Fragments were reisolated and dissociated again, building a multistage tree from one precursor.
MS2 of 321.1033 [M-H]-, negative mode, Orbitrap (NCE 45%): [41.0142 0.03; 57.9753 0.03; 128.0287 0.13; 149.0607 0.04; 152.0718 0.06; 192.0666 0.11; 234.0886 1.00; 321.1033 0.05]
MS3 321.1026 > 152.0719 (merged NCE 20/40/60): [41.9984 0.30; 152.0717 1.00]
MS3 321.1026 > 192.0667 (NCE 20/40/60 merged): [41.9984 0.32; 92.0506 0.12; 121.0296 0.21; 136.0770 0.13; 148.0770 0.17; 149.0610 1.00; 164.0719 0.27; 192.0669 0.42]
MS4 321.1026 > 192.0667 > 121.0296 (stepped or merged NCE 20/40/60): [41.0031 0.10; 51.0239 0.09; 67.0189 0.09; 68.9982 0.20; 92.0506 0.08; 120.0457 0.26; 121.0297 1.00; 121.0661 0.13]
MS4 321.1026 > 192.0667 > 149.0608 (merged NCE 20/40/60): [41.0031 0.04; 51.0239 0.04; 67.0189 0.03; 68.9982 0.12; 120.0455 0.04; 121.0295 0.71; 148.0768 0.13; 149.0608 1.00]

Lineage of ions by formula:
C14H17N4O3S- -(C6H7N3OS)-> C8H10NO2-
C14H17N4O3S- -(C4H7N3S)-> C10H10NO3- -(C3H5NO)-> C7H5O2-
C14H17N4O3S- -(C4H7N3S)-> C10H10NO3- -(CHNO)-> C9H9O2-
What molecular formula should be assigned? C14H18N4O3S
Elucidated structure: CCc1nnc(NC(=O)CN2C(=O)C3CCCCC3C2=O)s1
Which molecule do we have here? 2-(1,3-dioxo-octahydro-1H-isoindol-2-yl)-N-(5-ethyl-1,3,4-thiadiazol-2-yl)acetamide
